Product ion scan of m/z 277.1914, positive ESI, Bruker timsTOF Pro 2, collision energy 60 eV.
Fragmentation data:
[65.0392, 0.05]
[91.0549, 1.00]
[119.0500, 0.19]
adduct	[M+H]+
formula	C16H24N2O2
fragments	119.0500 C8H7O+, 91.0549 C7H7+, 65.0392 C5H5+
groups	amide; tertiary amine; benzene ring
smiles	Cc1ccccc1C(=O)NCC1(N(C)C)CCOCC1
